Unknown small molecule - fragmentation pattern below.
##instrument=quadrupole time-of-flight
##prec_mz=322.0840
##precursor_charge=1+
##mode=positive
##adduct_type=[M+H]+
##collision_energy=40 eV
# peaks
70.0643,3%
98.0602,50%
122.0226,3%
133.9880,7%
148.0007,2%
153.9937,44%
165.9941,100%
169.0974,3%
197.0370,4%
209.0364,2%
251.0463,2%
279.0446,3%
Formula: C12H14F3N3O2S
Smiles: CN1CC(C(=O)N(C)Cc2nc(C(F)(F)F)cs2)CC1=O
